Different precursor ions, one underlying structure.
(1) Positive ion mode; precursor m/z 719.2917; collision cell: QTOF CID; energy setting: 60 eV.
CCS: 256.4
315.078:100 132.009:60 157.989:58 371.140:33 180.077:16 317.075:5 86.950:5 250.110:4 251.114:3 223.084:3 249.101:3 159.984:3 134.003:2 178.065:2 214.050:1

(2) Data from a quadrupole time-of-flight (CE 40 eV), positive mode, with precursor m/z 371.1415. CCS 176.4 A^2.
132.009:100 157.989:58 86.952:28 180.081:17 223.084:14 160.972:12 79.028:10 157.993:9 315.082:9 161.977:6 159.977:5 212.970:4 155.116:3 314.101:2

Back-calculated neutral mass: 348.1512 from 719.2917 as [2M+Na]+; 348.1523 from 371.1415 as [M+Na]+.
1. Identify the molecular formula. C18H24N2O3S
2. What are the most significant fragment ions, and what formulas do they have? from the [M+Na]+ precursor, 223.084 C12H12N2NaO+, 157.989 C3H5NNaO3S+, 132.009 C2H7NNaO2S+, 86.952 NaO2S+, 79.028 C4H3N2+
3. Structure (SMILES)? CC(C)(C)S(=O)(=O)CCNC(=O)NCc1ccc2ccccc2c1
